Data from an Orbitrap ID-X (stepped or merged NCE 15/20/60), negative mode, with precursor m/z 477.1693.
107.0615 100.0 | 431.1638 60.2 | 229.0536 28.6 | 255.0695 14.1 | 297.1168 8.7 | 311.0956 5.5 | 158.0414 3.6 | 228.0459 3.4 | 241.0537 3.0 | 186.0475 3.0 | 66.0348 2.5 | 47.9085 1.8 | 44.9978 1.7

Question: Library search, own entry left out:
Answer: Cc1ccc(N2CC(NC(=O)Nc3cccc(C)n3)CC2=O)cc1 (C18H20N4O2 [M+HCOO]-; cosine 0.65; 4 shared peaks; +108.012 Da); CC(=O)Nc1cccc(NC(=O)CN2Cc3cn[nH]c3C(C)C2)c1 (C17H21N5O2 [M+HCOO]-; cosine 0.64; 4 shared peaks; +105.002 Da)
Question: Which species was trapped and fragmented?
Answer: [M+HCOO]-
Question: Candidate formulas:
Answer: C23H21FN6O2 (+0.2 ppm), C25H24F4O2 (-0.3 ppm), C28H26F2S (-2.8 ppm), C14H29FN4O8S (+4.8 ppm); 93 CHNOPSFCl formulas within 5 ppm
Question: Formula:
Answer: C23H21FN6O2
Question: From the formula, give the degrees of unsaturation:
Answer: 16
Question: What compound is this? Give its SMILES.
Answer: Cc1cccc(NC(=O)C2CCCN(c3ncnc4onc(-c5ccc(F)cc5)c34)C2)n1
Question: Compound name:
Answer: 1-[3-(4-fluorophenyl)-[1,2]oxazolo[5,4-d]pyrimidin-4-yl]-N-(6-methylpyridin-2-yl)piperidine-3-carboxamide
